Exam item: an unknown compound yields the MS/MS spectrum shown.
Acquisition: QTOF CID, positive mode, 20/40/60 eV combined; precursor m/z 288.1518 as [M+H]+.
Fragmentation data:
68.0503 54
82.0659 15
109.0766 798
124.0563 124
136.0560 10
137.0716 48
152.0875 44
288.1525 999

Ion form [M+H]+; neutral M computed as 288.1518 - 1.0073 = 287.1445.
Note: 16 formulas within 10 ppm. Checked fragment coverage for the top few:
C13H19F2N3O2 0.0 ppm, 100%
C16H18FN3O +3.9 ppm, 100%
C13H22FN3OS -7.8 ppm, 100%
C19H17N3 +7.9 ppm, 79%
C9H15F2N9 +9.3 ppm, 96%
C16H18FN3O or C13H19F2N3O2? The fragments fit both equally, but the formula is C16H18FN3O (+3.9 ppm, RDBE 9).
Annotated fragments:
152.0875 C9H11FN+, loss of C7H8N2O
137.0716 C7H9N2O+, loss of C9H10FN
124.0563 C7H7FN+, loss of C9H12N2O
68.0503 C4H6N+, loss of C12H13FN2O
Each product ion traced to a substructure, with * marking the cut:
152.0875 *N1CCCc2c(F)cccc21
137.0716 *C(=O)Cc1cn(C)nc1C
Correct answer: Cc1nn(C)cc1CC(=O)N1CCCc2c(F)cccc21 with formula C16H18FN3O
